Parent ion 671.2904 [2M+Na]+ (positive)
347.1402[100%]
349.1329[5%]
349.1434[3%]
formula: C16H24N2O3S
fragments: 347.1402 C16H24N2NaO3S+
instrument: Bruker timsTOF Pro 2
collision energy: 60 eV
ccs: 269.1
